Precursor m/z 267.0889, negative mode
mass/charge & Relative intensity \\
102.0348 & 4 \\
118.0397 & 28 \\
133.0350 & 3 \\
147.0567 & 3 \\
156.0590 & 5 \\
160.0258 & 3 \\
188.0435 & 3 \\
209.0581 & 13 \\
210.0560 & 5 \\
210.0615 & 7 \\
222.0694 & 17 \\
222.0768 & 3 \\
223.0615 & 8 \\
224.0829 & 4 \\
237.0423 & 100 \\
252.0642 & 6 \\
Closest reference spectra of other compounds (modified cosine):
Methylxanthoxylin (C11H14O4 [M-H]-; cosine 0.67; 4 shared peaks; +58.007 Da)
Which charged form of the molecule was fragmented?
[M-H]-
Which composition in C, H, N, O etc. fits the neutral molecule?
C14H12N4O2
Fragment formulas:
252.0642 C13H8N4O2-; 237.0423 C12H5N4O2-; 223.0615 C12H7N4O-; 118.0397 C6H4N3-; 102.0348 C7H4N-
Substructures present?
pyridine
Annotated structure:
CCc1cc(-c2nc(-c3ccncc3)no2)cc(=O)[nH]1
Instrument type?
Bruker timsTOF Pro 2
Energy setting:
40 eV
Collision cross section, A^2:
166.9
